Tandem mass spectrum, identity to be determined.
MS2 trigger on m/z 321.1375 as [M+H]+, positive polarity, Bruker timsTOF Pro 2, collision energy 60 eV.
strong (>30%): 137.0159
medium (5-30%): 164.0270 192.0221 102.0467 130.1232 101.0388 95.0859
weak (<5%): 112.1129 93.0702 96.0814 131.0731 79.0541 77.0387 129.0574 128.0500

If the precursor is [M+H]+, then M = 321.1375 - 1.0073 = 320.1302 Da.
Taking C17H21ClN2O2 from the 49 candidates at 10 ppm (+3.3 ppm error, RDBE 8).
Fragment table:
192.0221 C10H7ClNO+, loss of C7H15NO
164.0270 C9H7ClN+, loss of C8H15NO2
130.1232 C7H16NO+, loss of C10H6ClNO
95.0859 C7H11+, loss of C10H11ClN2O2
Substructure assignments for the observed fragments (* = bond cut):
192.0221 *C(=O)c1cc2cc(Cl)cc(C)c2[nH]1
164.0270 *c1cc2cc(Cl)cc(C)c2[nH]1
130.1232 *N1CCC(CO)CC1C
Compound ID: [(2S,4S)-1-(5-chloro-7-methyl-1H-indole-2-carbonyl)-2-methylpiperidin-4-yl]methanol; molecular formula C17H21ClN2O2; SMILES Cc1cc(Cl)cc2cc(C(=O)N3CCC(CO)CC3C)[nH]c12
